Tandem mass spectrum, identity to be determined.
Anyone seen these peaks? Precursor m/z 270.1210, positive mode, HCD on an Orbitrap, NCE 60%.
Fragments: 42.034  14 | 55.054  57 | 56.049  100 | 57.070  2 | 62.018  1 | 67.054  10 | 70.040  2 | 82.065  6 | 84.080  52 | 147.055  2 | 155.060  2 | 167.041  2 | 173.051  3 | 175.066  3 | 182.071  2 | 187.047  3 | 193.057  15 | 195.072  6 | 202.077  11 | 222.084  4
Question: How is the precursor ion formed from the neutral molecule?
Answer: [M+H]+
Question: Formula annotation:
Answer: C13H14F3N3
Question: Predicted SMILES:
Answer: FC(F)(F)c1nc2ccccc2n1C1CCNCC1
